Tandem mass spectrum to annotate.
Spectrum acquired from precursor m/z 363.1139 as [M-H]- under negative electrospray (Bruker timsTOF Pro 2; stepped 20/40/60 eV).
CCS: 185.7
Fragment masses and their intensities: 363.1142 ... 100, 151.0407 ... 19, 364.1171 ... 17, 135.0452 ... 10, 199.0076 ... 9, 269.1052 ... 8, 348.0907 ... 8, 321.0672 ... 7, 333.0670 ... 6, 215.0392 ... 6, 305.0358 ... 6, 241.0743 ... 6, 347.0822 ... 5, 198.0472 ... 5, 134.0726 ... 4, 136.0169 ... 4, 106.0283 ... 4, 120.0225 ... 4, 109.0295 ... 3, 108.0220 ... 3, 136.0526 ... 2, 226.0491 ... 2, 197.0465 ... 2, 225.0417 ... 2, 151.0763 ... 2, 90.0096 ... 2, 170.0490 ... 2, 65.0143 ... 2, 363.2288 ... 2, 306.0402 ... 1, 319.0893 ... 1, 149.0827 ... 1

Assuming [M-H]-, what neutral mass results? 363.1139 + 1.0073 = 364.1212 Da.
At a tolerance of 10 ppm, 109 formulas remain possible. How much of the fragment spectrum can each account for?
C14H14F2N8O2 +1.1 ppm, 60%
C16H20N4O4S +1.8 ppm, 74%
C11H15F3N8O3 -2.0 ppm, 58%
Assigned: C16H20N4O4S; ppm error +1.8; rings + double bonds 9.
Formulas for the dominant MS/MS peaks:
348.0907 C15H16N4O4S-, loss of a methyl radical (CH3)
333.0670 C14H13N4O4S-, loss of C2H6
321.0672 C13H13N4O4S-, loss of propene (C3H6)
199.0076 C8H7O4S-, loss of C8H12N4
135.0452 C8H7O2-, loss of C8H12N4O2S
Likely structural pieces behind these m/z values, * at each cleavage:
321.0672 *n1cc(C#N)c(NS(=O)(=O)c2cc(OC)c(OC)cc2C)n1
The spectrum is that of N-[4-cyano-1-(propan-2-yl)-1H-pyrazol-3-yl]-4,5-dimethoxy-2-methylbenzene-1-sulfonamide, C16H20N4O4S, SMILES COc1cc(C)c(S(=O)(=O)Nc2nn(C(C)C)cc2C#N)cc1OC.
